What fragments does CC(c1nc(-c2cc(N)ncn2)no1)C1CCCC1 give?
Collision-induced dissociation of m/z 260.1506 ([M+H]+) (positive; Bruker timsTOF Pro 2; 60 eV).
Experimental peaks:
190.0729/0.31; 137.0467/0.60;
136.0624/0.11; 121.0517/1.00;
107.0488/0.17; 94.0407/0.27;
92.0251/0.08; 67.0293/0.48
Ion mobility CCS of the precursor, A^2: 165.9
